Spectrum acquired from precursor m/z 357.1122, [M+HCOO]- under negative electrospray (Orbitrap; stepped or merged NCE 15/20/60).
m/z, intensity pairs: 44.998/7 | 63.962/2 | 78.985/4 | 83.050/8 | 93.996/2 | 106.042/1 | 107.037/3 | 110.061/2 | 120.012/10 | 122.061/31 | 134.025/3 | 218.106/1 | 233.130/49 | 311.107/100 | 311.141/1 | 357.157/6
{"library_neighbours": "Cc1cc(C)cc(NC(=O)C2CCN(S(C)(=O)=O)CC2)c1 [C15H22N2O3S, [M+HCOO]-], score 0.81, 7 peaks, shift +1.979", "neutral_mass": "312.1144", "candidate_formulas": "C14H20N2O4S (-1.2 ppm), C11H18F2N2O6 (+2.3 ppm), C14H18ClFN4O (-4.2 ppm); 26 CHNOPSFCl formulas within 5 ppm", "formula": "C14H20N2O4S", "fragments": "311.107 C14H19N2O4S-; 233.130 C13H17N2O2-; 122.061 C7H8NO-; 120.012 C3H6NO2S-; 107.037 C6H5NO-; 83.050 C5H7O-; 78.985 CH3O2S-", "groups": "amide, methoxy, sulfonamide, benzene ring, piperidine", "smiles": "COc1ccccc1NC(=O)C1CCCN(S(C)(=O)=O)C1"}
